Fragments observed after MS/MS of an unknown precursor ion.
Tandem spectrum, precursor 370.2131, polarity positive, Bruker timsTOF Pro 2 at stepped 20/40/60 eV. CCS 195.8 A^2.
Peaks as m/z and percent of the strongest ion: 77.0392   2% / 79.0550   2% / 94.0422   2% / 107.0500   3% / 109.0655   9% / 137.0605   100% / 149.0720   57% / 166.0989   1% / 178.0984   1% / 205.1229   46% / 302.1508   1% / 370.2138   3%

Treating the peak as [M+H]+ leaves a neutral of 370.2131 - 1.0073 = 369.2058 Da.
Q: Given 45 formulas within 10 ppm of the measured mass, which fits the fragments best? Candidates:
C14H27N9OS -0.3 ppm, 100%
C18H28FN3O4 -1.5 ppm, 100%
C21H27N3O3 +1.6 ppm, 100%
C11H25F2N9O3 +2.7 ppm, 100%
C19H32NO4P -2.9 ppm, 100%
Tied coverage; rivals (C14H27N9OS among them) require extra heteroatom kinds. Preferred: C21H27N3O3, +1.6 ppm, RDBE 10.
Identify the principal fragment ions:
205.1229 C13H17O2+, loss of C8H11N3O
149.0720 C8H9N2O+, loss of C13H19NO2
137.0605 C8H9O2+, loss of C13H19N3O
109.0655 C7H9O+, loss of C14H19N3O2
Substructure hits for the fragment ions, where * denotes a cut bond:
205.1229 *Cc1ccc(OC)cc1OC1CCCC1
149.0720 *C(=O)c1cnn2c1CCCC2
137.0605 *Cc1ccc(OC)cc1O*
109.0655 *c1ccc(OC)cc1*
Assigned: N-{[2-(cyclopentyloxy)-4-methoxyphenyl]methyl}-4H,5H,6H,7H-pyrazolo[1,5-a]pyridine-3-carboxamide / C21H27N3O3 / O=C(NCc1ccc(OC)cc1OC1CCCC1)c1cnn2c1CCCC2
